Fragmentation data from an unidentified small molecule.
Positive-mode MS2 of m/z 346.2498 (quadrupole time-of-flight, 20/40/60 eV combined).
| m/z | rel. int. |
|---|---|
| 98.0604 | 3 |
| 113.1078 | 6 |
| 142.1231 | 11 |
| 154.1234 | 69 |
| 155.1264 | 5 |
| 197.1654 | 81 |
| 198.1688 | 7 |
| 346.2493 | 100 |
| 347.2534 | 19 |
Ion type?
[M+H]+
Determine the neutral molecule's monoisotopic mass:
345.2416
Precursor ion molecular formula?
C20H32N3O2+
Calculated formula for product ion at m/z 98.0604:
C5H8NO+
Seeing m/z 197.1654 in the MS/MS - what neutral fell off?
C9H11NO
Suggest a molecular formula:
C20H31N3O2
In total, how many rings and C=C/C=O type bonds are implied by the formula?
7
Groups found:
amide, tertiary amine, benzene ring
Compound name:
3-[4-(2,2-dimethylpropanoyl)-1,4-diazepan-1-yl]-N-(2-methylphenyl)propanamide
Putative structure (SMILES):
Cc1ccccc1NC(=O)CCN1CCCN(C(=O)C(C)(C)C)CC1
